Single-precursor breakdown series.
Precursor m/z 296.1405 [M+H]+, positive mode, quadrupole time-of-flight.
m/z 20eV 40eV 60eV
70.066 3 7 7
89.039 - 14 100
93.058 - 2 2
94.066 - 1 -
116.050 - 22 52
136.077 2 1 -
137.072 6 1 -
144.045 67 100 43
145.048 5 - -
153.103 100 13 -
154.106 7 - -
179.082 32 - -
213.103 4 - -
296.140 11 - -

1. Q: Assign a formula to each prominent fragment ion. 179.082 C9H11N2O2+; 153.103 C8H13N2O+; 144.045 C9H6NO+; 116.050 C8H6N+
2. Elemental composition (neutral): C17H17N3O2
3. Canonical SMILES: Cc1cc(C2CCCN2C(=O)c2cc3ccccc3[nH]2)no1
